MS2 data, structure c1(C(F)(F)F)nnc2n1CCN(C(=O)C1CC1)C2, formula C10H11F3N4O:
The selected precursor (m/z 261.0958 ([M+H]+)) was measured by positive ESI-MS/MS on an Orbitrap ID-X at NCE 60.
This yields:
**+++ (> 30 %)** 69.0336 [C4H5O+]
**++ (5–30 %)** 41.0387 [C3H5+] 56.0496 [C3H6N+]
**+ (≤ 5 %)** 138.0279 [C3H3F3N3+] 168.0390
